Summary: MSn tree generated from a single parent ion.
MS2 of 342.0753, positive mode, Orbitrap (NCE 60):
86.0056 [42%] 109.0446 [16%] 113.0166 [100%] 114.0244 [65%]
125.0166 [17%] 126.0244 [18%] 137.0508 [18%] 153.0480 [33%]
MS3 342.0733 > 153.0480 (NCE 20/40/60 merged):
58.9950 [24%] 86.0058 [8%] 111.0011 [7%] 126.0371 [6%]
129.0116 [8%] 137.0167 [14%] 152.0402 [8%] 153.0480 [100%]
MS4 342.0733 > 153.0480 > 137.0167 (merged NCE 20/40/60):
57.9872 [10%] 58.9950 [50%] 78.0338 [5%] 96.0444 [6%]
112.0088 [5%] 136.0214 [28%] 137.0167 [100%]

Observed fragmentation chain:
C14H17FN3O2S2+ -(C7H8FNO2S)-> C7H9N2S+ -(CH4)-> C6H5N2S+
Adduct	[M+H]+
Formula	C14H16FN3O2S2
Smiles	Cc1cc(S(=O)(=O)NC2CCN(c3nccs3)C2)ccc1F
